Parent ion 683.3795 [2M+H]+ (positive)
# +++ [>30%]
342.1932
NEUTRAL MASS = 341.1852
FORMULA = C18H23N5O2
INSTRUMENT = Bruker timsTOF Pro 2
COLLISION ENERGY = 20 eV
CCS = 251.0
